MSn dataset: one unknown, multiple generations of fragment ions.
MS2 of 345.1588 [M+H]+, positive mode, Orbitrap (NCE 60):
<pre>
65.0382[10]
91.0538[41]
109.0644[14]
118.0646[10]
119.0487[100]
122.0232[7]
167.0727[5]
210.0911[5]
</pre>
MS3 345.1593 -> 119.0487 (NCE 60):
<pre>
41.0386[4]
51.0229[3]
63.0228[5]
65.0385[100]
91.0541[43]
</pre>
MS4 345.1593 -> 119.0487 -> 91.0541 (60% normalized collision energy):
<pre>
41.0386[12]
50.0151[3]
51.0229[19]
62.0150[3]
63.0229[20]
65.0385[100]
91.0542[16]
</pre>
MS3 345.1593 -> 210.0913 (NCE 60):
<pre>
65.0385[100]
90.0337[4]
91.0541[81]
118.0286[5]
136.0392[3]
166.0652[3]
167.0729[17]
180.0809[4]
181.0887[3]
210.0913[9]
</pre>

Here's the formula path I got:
C22H21N2O2+ -(C14H14N2O)-> C8H7O+ -(CO)-> C7H7+
C22H21N2O2+ -(C8H9NO)-> C14H12NO+
{"formula": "C22H20N2O2", "smiles": "Cc1ccc(C2=NN(C(=O)c3ccccc3C)C(c3ccco3)C2)cc1"}
